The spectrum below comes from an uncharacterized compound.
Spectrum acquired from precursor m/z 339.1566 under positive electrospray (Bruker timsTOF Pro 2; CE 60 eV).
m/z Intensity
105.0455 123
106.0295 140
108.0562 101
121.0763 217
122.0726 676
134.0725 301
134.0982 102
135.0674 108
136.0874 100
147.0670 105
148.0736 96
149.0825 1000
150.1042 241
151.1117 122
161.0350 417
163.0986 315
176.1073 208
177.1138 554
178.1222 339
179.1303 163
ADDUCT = [M+H]+
FORMULA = C17H18N6O2
SMILES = CCNc1cc2c(nn1)CCN(C(=O)c1cc(-c3ccco3)[nH]n1)C2
